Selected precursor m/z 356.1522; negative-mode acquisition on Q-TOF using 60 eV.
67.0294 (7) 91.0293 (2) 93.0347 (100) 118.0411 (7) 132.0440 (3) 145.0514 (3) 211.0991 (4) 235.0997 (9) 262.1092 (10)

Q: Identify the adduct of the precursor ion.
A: [M-H]-
Q: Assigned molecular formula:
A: C21H19N5O
Q: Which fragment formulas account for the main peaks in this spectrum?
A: 262.1092 C15H12N5-, 235.0997 C14H11N4-, 93.0347 C6H5O-
Q: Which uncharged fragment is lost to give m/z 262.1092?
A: C6H6O
Q: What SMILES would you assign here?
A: c1ccc(OCc2cccc(CNc3cncc(-n4cccn4)n3)c2)cc1
Q: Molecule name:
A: N-{[3-(phenoxymethyl)phenyl]methyl}-6-(1H-pyrazol-1-yl)pyrazin-2-amine
